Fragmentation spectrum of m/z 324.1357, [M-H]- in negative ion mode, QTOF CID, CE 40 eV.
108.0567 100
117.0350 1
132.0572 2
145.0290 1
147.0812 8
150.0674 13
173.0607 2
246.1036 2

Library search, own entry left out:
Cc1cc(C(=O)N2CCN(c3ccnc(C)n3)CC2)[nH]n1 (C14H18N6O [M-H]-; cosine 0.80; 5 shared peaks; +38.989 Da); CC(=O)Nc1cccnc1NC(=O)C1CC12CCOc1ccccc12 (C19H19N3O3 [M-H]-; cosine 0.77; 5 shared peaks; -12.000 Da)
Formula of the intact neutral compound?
C18H19N3O3
Label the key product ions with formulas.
150.0674 C7H8N3O-, 147.0812 C10H11O-, 108.0567 C5H6N3-
SMILES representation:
CC(=O)Nc1cccnc1NC(=O)CC1CCOc2ccccc21
